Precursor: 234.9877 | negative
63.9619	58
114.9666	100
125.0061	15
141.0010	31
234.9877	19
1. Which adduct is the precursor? [M-H]-
2. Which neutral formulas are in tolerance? C6H8F4OS2 (-1.2 ppm), C5H11Cl2FN2OS (-1.4 ppm), C8H6F2O4S (-2.2 ppm); 12 CHNOPSFCl formulas within 5 ppm
3. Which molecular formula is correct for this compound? C8H6F2O4S
4. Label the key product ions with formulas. 114.9666 CHF2O2S-; 63.9619 O2S-
5. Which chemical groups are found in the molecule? carboxylic acid, sulfone, benzene ring
6. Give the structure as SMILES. O=C(O)c1cccc(S(=O)(=O)C(F)F)c1
7. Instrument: Orbitrap ID-X
8. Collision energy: NCE 15/20/30/60 merged
